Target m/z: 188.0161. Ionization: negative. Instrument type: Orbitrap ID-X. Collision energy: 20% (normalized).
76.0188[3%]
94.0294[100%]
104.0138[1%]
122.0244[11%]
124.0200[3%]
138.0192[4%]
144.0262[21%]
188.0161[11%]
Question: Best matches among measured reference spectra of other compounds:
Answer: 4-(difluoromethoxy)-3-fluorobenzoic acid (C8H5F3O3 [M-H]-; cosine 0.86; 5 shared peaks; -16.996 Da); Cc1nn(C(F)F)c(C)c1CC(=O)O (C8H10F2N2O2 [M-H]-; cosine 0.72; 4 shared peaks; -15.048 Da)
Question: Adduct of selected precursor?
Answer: [M-H]-
Question: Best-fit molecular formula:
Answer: C7H5F2NO3
Question: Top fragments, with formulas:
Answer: 144.0262 C6H4F2NO-, 122.0244 C6H4NO2-, 94.0294 C5H4NO-
Question: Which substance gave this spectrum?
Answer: 6-(Difluoromethoxy)picolinic acid
Question: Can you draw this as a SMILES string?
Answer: c1ccc(OC(F)F)nc1C(=O)O
